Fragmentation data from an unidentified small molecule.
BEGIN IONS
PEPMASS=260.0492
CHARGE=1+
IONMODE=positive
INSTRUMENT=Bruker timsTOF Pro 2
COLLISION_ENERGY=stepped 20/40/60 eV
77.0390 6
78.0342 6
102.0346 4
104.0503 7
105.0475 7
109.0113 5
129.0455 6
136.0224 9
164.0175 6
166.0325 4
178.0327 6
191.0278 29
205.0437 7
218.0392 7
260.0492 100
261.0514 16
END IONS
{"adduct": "[M+H]+", "formula": "C12H9N3O2S", "smiles": "c12nc(-c3ccon3)[nH]c(=O)c1c1c(s2)CCC1"}
